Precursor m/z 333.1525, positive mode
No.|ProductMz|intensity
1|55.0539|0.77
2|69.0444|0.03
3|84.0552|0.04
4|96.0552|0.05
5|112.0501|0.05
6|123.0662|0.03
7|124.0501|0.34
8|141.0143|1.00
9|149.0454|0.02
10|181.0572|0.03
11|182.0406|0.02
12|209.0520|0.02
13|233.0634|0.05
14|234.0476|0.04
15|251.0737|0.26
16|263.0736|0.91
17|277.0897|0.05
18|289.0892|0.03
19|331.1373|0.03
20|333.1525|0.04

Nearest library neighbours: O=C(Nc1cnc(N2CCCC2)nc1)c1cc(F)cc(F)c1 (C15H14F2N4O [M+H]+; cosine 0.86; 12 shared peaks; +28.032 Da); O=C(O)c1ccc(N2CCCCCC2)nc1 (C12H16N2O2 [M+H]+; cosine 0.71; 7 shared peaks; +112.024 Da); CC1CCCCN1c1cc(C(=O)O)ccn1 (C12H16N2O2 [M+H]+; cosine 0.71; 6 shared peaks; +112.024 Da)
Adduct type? [M+H]+
Candidate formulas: C9H20ClF3N8 (+0.2 ppm), C17H18F2N4O (+1.1 ppm), C14H19F3N4O2 (-2.4 ppm), C12H18F6N4 (+5.0 ppm); 24 CHNOPSFCl formulas within 5 ppm
Give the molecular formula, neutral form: C17H18F2N4O
Translate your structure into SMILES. O=C(Nc1cnc(N2CCCCCC2)nc1)c1cc(F)ccc1F
What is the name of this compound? N-[2-(AZEPAN-1-YL)PYRIMIDIN-5-YL]-2,5-DIFLUOROBENZAMIDE
Instrument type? Orbitrap ID-X
Energy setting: 60% (normalized)
